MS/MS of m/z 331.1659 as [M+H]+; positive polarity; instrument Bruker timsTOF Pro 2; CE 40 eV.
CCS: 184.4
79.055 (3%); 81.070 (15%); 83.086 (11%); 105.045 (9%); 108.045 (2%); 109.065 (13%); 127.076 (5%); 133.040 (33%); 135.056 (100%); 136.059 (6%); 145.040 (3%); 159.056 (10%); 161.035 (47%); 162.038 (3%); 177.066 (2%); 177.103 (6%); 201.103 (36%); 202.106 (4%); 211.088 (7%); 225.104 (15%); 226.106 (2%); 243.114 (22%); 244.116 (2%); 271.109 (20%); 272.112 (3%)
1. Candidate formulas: C18H22N2O4 (+2.0 ppm), C10H26N4O6S (+4.0 ppm), C16H27FN2S2 (-4.1 ppm), C18H25ClF2O (+7.3 ppm); 47 CHNOPSFCl formulas within 10 ppm
2. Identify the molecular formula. C18H22N2O4
3. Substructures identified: carboxylic acid, amide, nitrile, benzene ring
4. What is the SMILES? CC(C)Oc1ccc(C#N)cc1NC(=O)CC1(C(=O)O)CCCC1
5. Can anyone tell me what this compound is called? 1-({[5-cyano-2-(propan-2-yloxy)phenyl]carbamoyl}methyl)cyclopentane-1-carboxylic acid
